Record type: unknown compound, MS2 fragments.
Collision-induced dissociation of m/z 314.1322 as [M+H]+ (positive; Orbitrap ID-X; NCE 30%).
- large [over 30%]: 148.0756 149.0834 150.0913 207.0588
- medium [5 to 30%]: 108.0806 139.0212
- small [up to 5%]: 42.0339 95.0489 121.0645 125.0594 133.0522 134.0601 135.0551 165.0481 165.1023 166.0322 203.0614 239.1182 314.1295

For [M+H]+ the neutral molecule weighs 314.1322 - 1.0073 = 313.1249.
Tolerance 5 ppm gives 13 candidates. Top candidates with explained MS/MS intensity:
C17H19N3OS +0.1 ppm, 99%
C16H21ClFNO2 +1.4 ppm, 95%
C15H21FNO3P +2.0 ppm, 66%
C14H20FN3O2S -3.5 ppm, 99%
C14H17F2N3O3 +3.6 ppm, 67%
Equal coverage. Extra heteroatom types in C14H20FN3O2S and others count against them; C17H19N3OS stands (+0.1 ppm, RDBE 10).
Main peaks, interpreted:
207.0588 C10H11N2OS+, loss of C7H9N
165.1023 C9H13N2O+, loss of C8H7NS
165.0481 C8H9N2S+, loss of C9H11NO
150.0913 C9H12NO+, loss of C8H8N2S
149.0834 C9H11NO+, loss of C8H9N2S
148.0756 C9H10NO+, loss of C8H10N2S
134.0601 C8H8NO+, loss of C9H12N2S
108.0806 C7H10N+, loss of C10H10N2OS
The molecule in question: (2E)-2-[1-(4-methoxyphenyl)ethylidene]-N-(3-methylphenyl)hydrazinecarbothioamide (C17H19N3OS), SMILES COc1ccc(C(C)=NNC(=S)Nc2cccc(C)c2)cc1.
